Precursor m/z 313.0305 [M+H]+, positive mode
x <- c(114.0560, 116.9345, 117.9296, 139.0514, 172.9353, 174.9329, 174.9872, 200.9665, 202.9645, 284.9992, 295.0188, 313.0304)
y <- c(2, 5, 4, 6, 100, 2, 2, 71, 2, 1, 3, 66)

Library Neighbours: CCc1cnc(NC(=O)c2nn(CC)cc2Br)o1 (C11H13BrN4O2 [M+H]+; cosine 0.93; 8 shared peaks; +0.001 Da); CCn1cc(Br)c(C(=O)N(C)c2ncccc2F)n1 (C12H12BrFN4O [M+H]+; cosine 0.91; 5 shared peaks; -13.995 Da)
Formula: C11H13BrN4O2
Fragments: 200.9665 C6H6BrN2O+; 172.9353 C4H2BrN2O+; 139.0514 C6H7N2O2+
Name: 4-bromo-1-ethyl-N-(5-ethyl-1,3-oxazol-2-yl)-1H-pyrazole-5-carboxamide
Smiles: CCc1cnc(NC(=O)c2c(Br)cnn2CC)o1
Instrument: Bruker timsTOF Pro 2
Collision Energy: stepped 20/40/60 eV
Ccs: 160.1
